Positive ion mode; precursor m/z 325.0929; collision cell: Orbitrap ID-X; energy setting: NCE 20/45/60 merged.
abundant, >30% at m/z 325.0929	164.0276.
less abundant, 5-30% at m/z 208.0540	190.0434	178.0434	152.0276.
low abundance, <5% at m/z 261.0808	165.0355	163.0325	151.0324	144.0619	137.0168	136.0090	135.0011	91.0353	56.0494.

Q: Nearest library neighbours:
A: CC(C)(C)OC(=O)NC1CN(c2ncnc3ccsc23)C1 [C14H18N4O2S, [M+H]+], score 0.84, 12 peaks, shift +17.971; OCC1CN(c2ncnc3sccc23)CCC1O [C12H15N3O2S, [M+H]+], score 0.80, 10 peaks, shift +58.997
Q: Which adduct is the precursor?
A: [M+H]+
Q: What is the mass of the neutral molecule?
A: 324.0856
Q: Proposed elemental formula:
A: C14H14F2N4OS
Q: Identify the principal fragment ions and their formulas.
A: 261.0808 C12H13N4OS+; 190.0434 C9H8N3S+; 178.0434 C8H8N3S+; 164.0276 C7H6N3S+; 163.0325 C8H7N2S+; 152.0276 C6H6N3S+; 137.0168 C6H5N2S+; 56.0494 C3H6N+
Q: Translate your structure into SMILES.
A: C1C(C(=O)NC2CN(c3ncnc4ccsc34)C2)CC1(F)F
